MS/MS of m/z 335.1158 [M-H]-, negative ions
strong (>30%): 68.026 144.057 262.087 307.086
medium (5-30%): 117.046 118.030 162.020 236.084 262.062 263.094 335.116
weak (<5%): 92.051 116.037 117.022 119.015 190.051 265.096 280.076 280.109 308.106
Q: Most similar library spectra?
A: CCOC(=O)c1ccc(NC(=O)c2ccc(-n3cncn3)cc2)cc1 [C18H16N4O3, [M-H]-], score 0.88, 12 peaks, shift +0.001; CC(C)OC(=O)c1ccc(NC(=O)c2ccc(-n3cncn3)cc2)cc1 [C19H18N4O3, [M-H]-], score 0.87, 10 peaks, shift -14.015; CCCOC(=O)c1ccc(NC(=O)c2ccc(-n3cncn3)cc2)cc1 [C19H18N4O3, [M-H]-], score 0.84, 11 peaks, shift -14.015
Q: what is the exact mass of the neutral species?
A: 336.1222
Q: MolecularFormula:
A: C18H16N4O3
Q: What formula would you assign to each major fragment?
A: 307.086 C16H11N4O3-; 162.020 C8H4NO3-; 144.057 C8H6N3-; 118.030 C7H4NO-; 68.026 C2H2N3-
Q: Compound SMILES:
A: CCOC(=O)c1ccc(NC(=O)c2cccc(-n3cncn3)c2)cc1
Q: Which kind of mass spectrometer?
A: Bruker timsTOF Pro 2
Q: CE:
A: 40 eV
Q: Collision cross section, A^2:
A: 187.2
